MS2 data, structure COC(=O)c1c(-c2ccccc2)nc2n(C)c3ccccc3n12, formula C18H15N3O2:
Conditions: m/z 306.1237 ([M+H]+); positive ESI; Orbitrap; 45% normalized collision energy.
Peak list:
219.0921:5 231.0797:3 245.0952:8 246.1029:100[C16H12N3+] 247.1107:29 274.0979:98[C17H12N3O+] 291.1007:3[C17H13N3O2+] 306.1243:19[C18H16N3O2+]
